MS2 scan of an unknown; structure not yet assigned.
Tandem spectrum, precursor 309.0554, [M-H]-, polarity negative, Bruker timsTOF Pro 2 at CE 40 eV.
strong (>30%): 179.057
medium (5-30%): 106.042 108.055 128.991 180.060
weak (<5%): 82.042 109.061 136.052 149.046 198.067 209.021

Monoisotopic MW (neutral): 310.0633. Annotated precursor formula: C13H11ClFN4O2-. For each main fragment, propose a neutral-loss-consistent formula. 179.057 C7H7N4O2-; 136.052 C6H6N3O-; 128.991 C6H3ClF-; 108.055 C5H6N3-. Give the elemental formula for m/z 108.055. C5H6N3-. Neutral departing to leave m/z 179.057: C6H4ClF. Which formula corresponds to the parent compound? C13H12ClFN4O2. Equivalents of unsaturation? 9. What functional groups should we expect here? amide; benzene ring; aryl fluoride; aryl chloride. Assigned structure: c1ccc(Cl)c(F)c1C(=O)NC1CCOC1c1ncn[nH]1.
